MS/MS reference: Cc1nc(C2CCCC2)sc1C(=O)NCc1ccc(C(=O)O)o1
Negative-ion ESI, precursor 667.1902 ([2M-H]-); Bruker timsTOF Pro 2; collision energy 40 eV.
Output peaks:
166.070	58	C9H12NS-
194.028	164
209.076	306	C10H13N2OS-
289.101	999	C15H17N2O2S-
